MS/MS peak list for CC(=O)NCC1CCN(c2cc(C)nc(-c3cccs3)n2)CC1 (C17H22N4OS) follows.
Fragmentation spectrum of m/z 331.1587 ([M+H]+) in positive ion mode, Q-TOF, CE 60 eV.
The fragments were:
LARGE (over 30%)	110.0063, 175.0328 [C9H7N2S+], 176.0404 [C9H8N2S+], 204.0596 [C10H10N3S+]
MEDIUM (5 to 30%)	216.0597 [C11H10N3S+], 218.0751 [C11H12N3S+], 230.0750 [C12H12N3S+], 258.1061 [C14H16N3S+]
Collision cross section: 182.8
